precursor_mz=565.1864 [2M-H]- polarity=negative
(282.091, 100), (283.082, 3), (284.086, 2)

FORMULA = C14H18ClNO3
INSTRUMENT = Bruker timsTOF Pro 2
COLLISION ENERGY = 20 eV
CCS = 235.1
